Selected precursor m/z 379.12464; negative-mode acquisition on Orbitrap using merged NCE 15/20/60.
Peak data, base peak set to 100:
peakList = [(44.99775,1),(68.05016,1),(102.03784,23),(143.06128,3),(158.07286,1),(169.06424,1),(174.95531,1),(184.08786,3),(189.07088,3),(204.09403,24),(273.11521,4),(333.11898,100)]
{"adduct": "[M+HCOO]-", "neutral_mass": "334.1264", "fragments": "333.11898 C16H18FN4OS-; 273.11521 C14H14FN4O-; 204.09403 C11H11FN3-; 184.08786 C11H10N3-; 102.03784 C4H8NS-", "formula": "C16H19FN4OS", "rdbe": "9", "groups": "urea, thioether, benzene ring, pyrazole, aryl fluoride", "smiles": "Cc1cc(C)n(-c2ccc(NC(=O)N3CCSCC3)cc2F)n1"}
